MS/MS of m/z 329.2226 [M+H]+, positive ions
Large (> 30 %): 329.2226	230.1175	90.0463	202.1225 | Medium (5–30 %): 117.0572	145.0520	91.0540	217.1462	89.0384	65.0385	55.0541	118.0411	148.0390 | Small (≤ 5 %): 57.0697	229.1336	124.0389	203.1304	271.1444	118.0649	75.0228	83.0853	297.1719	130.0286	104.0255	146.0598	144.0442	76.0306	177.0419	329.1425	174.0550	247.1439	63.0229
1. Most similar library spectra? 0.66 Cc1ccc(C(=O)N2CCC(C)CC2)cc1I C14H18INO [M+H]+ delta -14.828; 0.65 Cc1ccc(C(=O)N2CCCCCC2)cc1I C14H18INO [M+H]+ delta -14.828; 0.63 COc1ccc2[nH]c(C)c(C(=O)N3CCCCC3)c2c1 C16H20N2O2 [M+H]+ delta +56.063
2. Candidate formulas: C20H28N2O2 (+0.7 ppm), C17H32ClF3 (+2.6 ppm), C17H29FN2O3 (-2.7 ppm), C19H33ClO2 (-4.8 ppm); 13 CHNOPSFCl formulas within 5 ppm
3. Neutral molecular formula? C20H28N2O2
4. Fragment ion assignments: 230.1175 C14H16NO2+, 202.1225 C13H16NO+, 90.0463 C7H6+
5. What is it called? 1,3-Bis((S)-4-(tert-butyl)-4,5-dihydrooxazol-2-yl)benzene
6. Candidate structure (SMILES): CC(C)(C)C1COC(c2cccc(C3=NC(C(C)(C)C)CO3)c2)=N1
7. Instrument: Orbitrap ID-X, MSn scans merged into one pseudo-MS2
8. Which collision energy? merged NCE 20/40/60
